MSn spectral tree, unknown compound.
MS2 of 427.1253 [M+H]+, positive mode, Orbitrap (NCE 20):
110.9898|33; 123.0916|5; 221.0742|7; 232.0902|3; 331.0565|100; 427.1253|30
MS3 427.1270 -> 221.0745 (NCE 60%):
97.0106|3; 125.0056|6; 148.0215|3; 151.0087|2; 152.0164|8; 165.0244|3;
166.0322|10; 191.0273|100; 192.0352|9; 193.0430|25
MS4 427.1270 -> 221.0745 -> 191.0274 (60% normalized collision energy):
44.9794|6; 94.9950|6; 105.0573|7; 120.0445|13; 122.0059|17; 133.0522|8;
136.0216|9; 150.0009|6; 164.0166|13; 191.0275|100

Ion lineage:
C21H23N4O2S2+ -(C10H10N2OS)-> C11H13N2OS+ -(C2H6)-> C9H7N2OS+
formula	C21H22N4O2S2
smiles	CCOc1cccc2sc(N(CCn3nc(C)cc3C)C(=O)c3cccs3)nc12
